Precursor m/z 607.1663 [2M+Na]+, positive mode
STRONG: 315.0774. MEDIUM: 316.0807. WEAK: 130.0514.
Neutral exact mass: 292.0882. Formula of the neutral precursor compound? C14H16N2O3S. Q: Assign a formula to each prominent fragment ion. 315.0774 C14H16N2NaO3S+. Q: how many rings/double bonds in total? 8. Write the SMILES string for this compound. COc1ccc(C)cc1S(=O)(=O)Nc1ncccc1C. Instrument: Bruker timsTOF Pro 2. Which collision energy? 40 eV. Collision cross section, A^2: 237.2.
